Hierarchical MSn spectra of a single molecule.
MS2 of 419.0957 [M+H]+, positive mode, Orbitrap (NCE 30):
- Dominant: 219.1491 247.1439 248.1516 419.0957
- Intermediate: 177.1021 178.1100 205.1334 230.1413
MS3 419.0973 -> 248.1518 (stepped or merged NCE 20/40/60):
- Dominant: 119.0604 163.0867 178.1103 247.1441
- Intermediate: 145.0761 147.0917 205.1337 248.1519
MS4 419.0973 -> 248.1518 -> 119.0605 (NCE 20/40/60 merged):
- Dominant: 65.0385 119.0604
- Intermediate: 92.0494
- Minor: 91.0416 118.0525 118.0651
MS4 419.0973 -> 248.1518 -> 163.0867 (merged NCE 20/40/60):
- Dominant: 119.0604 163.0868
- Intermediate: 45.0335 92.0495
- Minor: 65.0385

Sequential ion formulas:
C20H24BrN2O3+ -(C6H4BrO)-> C14H20N2O2+ -(C7H13O2)-> C7H7N2+
C20H24BrN2O3+ -(C6H4BrO)-> C14H20N2O2+ -(C5H9O)-> C9H11N2O+
Composition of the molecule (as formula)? C20H23BrN2O3. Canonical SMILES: CC(C)(Oc1ccc(Br)cc1)C(=O)Nc1ccccc1N1CCOCC1.
